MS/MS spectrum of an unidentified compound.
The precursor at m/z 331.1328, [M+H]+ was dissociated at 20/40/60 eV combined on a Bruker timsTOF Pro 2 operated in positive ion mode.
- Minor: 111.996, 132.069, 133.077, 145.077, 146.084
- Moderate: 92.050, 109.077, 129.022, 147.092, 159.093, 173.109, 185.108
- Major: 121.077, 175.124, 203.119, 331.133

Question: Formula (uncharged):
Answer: C17H19ClN4O
Question: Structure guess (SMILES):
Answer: C1CN(c2cc(C)ccn2)CCC1C(=O)Nc1ccc(Cl)cn1
